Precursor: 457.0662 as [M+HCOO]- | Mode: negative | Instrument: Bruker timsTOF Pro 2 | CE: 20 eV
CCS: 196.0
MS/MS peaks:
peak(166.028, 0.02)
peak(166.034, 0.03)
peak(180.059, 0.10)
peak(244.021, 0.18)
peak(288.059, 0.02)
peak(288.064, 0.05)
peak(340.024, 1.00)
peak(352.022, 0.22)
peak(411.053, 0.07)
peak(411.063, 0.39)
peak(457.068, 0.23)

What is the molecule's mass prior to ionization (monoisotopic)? 412.0682
Precursor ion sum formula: C19H22ClN2O5S2-
Major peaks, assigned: 411.063 C18H20ClN2O3S2-, 352.022 C16H15ClNO2S2-, 340.024 C15H15ClNO2S2-
Candidate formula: C18H21ClN2O3S2
Can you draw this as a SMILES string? CC(=O)NCCc1ccc(S(=O)(=O)N2CC(C)(C)c3c(Cl)cccc32)s1
